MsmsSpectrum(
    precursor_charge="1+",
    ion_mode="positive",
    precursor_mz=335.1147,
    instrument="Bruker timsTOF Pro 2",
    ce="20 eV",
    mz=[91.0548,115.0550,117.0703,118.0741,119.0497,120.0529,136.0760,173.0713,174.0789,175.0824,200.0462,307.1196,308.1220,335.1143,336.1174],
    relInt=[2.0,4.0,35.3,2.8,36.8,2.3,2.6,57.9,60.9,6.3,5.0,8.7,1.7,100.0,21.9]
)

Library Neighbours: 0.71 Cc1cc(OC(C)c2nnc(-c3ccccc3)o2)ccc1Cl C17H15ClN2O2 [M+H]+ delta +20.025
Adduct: [M+H]+
Candidate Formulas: C18H14N4O3 (+2.5 ppm), C10H15F5N4O3 (+3.0 ppm), C8H15ClF4N8 (+9.0 ppm); 79 CHNOPSFCl formulas within 10 ppm
Formula: C18H14N4O3
Rdbe: 14
Smiles: Cc1cccc(-c2nnc(COc3cccc(-c4nnco4)c3)o2)c1
